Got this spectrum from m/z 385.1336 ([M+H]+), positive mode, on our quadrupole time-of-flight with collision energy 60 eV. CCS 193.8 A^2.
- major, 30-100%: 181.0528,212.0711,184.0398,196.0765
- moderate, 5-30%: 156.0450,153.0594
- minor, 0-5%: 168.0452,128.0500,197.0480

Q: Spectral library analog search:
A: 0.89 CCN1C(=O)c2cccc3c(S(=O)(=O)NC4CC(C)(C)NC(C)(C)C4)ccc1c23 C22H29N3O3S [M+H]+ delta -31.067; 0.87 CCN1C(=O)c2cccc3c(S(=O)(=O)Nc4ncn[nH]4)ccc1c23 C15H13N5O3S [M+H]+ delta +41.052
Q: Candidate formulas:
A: C19H20N4O3S (+1.9 ppm), C17H25N2O4PS (-2.5 ppm), C18H22ClF5O (-4.2 ppm), C15H26ClFN2O4S (-5.9 ppm), C15H16N10OS (+8.8 ppm); 134 CHNOPSFCl formulas within 10 ppm
Q: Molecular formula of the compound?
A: C19H20N4O3S
Q: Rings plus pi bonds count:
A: 12
Q: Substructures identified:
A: lactam, sulfonamide, benzene ring, imidazole
Q: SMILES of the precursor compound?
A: CCN1C(=O)c2cccc3c(S(=O)(=O)NCCCn4ccnc4)ccc1c23
